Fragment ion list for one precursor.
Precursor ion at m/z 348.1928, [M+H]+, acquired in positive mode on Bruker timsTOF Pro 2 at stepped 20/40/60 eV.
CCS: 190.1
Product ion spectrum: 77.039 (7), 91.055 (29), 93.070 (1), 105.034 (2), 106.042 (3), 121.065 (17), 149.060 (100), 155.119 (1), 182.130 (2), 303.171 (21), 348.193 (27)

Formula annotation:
C18H25N3O4
Canonical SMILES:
COc1cc(C(=O)N2CCN(C3(C(N)=O)CCOC3)CC2)ccc1C
